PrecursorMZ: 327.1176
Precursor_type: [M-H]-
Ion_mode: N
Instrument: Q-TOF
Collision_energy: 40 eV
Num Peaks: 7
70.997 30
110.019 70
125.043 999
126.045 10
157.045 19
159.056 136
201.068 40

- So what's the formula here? C18H20N2O2S
- Determine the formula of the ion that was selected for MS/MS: C18H19N2O2S-
- Which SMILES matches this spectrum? CCc1sc(C(=O)Nc2ccc3c(c2)CCN3C(C)=O)cc1C
